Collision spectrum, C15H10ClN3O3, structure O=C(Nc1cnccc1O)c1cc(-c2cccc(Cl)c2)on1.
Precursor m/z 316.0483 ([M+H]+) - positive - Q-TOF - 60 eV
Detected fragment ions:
LARGE, over 30%: 82.029 92.037 [C5H4N2+] 111.000 [C6H4Cl+] 137.035 [C6H5N2O2+] 150.011 [C8H5ClN+]
MEDIUM, 5 to 30%: 114.035 [C8H4N+] 120.033 123.000 138.996
SMALL, up to 5%: 94.029 [C5H4NO+] 109.040 [C5H5N2O+] 115.042 [C8H5N+] 121.041 [C6H5N2O+] 146.035 162.030 269.036 [C14H8ClN3O+]
